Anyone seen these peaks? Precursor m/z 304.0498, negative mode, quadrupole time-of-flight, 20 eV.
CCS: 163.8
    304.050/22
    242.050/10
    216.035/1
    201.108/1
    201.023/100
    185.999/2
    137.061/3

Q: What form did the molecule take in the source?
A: [M-H]-
Q: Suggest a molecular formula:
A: C11H15NO7S
Q: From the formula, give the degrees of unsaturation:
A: 5
Q: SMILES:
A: COc1ccc(S(=O)(=O)NC(CO)C(=O)O)cc1OC
Q: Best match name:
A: 2-(3,4-dimethoxybenzenesulfonamido)-3-hydroxypropanoic acid
